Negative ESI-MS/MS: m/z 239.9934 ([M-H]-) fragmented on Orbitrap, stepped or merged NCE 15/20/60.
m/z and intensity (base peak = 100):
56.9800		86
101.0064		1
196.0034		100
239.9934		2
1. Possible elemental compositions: C10H5F2NO2S (-1.0 ppm), C7H4ClN5O3 (+1.7 ppm), C5H6ClF2N5S (+2.6 ppm), C7H3F4NO4 (+3.6 ppm), C7H12ClNO2S2 (+3.6 ppm); 7 CHNOPSFCl formulas within 5 ppm
2. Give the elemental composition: C10H5F2NO2S
3. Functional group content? carboxylic acid; benzene ring; thiazole; aryl fluoride
4. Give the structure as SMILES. O=C(O)c1cnc(-c2ccc(F)c(F)c2)s1
